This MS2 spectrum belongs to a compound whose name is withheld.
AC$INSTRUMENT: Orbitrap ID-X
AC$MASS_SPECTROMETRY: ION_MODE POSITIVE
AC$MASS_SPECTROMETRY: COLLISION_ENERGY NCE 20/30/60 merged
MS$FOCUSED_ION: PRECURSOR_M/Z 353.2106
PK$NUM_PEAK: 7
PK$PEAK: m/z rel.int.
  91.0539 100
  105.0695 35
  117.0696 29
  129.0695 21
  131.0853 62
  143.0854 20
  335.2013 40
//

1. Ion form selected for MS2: [M+H-2H2O]+
2. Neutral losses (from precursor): H2O (water) to 335.2013
3. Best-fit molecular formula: C23H32O5
4. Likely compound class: Lipids and lipid-like molecules / Fatty Acyls
5. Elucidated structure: O=C(O)CCCC=CCC1C(O)CC(O)C1C=CC(O)CCc1ccccc1
6. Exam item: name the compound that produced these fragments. Bimatoprost Acid
